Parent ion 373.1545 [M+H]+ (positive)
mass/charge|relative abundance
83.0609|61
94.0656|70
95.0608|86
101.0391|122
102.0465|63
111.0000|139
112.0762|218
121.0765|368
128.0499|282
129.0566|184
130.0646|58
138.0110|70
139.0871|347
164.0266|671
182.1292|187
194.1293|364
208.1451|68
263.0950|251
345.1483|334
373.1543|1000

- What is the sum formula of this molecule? C18H21ClN6O
- Major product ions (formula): 194.1293 C10H16N3O+, 139.0871 C7H11N2O+, 121.0765 C7H9N2+
- Annotation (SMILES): Cc1cnn(CC2CN(Cc3cn(-c4ccc(Cl)cc4)nn3)CCO2)c1
- Which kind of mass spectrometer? Bruker timsTOF Pro 2
- Collision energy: 20/40/60 eV combined
- CCS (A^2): 191.3
